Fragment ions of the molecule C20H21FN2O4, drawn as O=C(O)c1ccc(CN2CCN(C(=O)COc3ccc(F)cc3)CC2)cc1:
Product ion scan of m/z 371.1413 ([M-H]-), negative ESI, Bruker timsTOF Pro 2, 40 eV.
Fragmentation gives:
95.0304 16 C6H4F-
103.0192 4 C7H3O-
110.0177 7 C6H3FO-
110.0413 6
111.0255 31 C6H4FO-
123.0250 17 C7H4FO-
151.0206 100 C8H4FO2-
168.0468 4 C8H7FNO2-
CCS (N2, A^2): 199.5
